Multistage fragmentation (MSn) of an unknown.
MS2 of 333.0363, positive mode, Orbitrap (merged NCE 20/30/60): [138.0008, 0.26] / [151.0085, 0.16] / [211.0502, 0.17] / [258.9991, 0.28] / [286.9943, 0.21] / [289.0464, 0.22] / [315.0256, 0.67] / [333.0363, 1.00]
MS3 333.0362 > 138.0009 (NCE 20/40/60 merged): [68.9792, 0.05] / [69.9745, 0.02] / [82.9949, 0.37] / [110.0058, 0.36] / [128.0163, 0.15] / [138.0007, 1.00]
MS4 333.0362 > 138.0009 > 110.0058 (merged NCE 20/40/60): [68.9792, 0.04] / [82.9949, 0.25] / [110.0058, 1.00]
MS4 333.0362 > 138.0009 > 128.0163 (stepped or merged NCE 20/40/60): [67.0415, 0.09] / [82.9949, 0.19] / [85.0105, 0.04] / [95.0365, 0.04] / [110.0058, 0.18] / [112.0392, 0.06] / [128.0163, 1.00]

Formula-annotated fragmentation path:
C15H13N2O3S2+ -(C9H9NO2S)-> C6H4NOS+ -(CO)-> C5H4NS+
ADDUCT: [M+H]+
FORMULA: C15H12N2O3S2
SMILES: CCOc1ccc2nc(Sc3ncccc3C(=O)O)sc2c1
NAME: 2-[(6-ethoxy-1,3-benzothiazol-2-yl)sulfanyl]nicotinic acid
